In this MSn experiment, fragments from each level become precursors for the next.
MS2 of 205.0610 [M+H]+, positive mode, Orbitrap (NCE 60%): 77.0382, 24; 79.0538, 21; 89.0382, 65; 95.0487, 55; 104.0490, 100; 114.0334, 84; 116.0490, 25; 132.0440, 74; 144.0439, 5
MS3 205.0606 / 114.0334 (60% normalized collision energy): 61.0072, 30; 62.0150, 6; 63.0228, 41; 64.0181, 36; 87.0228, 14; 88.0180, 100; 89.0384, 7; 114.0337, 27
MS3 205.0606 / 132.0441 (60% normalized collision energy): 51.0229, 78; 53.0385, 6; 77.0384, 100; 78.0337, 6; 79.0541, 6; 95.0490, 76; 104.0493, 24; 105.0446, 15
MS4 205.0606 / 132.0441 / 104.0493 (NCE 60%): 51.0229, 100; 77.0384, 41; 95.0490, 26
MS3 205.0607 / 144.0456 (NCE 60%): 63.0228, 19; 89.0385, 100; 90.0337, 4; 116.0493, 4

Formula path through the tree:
C10H9N2O3+, minus C2H5NO3 gives C8H4N+
C10H9N2O3+, minus C2H3NO2 gives C8H6NO+, minus CO gives C7H6N+
{"formula": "C10H8N2O3", "smiles": "O=C(O)C1=NNC(=O)C1c1ccccc1"}
